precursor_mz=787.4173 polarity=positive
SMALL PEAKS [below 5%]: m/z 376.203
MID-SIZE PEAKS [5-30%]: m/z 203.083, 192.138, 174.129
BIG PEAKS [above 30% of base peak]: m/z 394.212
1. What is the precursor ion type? [2M+H]+
2. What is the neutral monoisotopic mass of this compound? 393.2052
3. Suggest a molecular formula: C23H27N3O3
4. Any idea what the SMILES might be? O=C(CCCc1ccc2[nH]c(=O)[nH]c2c1)N1CCCC(CO)(c2ccccc2)C1
5. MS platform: Bruker timsTOF Pro 2
6. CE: stepped 20/40/60 eV
7. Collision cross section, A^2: 260.4
